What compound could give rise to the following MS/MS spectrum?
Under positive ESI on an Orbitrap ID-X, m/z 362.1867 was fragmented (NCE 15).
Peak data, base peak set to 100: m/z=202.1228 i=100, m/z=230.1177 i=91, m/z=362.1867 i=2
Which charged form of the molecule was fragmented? [M+H]+. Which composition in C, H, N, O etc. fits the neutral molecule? C22H23N3O2. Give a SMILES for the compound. CC(C)CC(C(=O)Nc1ccc2[nH]ccc2c1)N1Cc2ccccc2C1=O.
